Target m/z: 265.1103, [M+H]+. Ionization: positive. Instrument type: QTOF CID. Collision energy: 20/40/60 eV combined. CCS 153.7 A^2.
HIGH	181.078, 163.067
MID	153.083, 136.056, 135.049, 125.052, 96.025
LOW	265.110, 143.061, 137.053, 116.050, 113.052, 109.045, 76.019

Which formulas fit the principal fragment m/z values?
181.078 C9H10FN2O+; 163.067 C9H8FN2+; 125.052 C6H6FN2+
Formula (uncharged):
C12H13FN4O2
Q: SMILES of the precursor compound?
Cc1noc(C2CC(O)CN2c2ncccc2F)n1
Substance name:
(3S,5R)-1-(3-fluoropyridin-2-yl)-5-(3-methyl-1,2,4-oxadiazol-5-yl)pyrrolidin-3-ol
